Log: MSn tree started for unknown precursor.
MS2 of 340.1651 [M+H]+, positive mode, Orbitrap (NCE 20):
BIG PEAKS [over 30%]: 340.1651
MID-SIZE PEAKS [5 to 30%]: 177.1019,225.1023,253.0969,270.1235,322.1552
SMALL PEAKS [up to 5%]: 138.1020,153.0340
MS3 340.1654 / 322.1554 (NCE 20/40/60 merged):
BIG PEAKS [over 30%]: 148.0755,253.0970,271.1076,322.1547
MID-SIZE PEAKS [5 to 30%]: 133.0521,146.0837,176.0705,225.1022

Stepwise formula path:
C19H22N3O3+, minus H2O gives C19H20N3O2+
formula: C19H21N3O3
smiles: COc1ccc2c(c1)CCN2C(=O)c1ccnc(NC(=O)C(C)C)c1
